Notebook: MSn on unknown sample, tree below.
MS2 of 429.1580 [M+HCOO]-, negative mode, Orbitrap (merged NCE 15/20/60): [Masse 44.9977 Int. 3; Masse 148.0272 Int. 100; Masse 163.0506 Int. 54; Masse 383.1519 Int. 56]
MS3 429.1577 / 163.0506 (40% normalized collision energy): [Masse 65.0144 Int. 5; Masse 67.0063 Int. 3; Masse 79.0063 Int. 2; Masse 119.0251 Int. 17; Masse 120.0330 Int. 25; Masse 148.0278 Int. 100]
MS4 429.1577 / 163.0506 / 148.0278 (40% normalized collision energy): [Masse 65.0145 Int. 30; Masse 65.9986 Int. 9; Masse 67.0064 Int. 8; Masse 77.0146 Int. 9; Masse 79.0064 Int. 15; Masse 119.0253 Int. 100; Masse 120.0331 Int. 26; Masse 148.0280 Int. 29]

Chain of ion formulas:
C21H22FN4O5-, minus C13H15FN2O3 gives C8H7N2O2-, minus CH3 gives C7H4N2O2-
1. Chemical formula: C20H21FN4O3
2. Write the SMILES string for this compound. Cn1c(=O)oc2cc(NC(=O)NCC3CCN(c4ccc(F)cc4)C3)ccc21
3. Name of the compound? 1-{[1-(4-fluorophenyl)pyrrolidin-3-yl]methyl}-3-(3-methyl-2-oxo-2,3-dihydro-1,3-benzoxazol-6-yl)urea
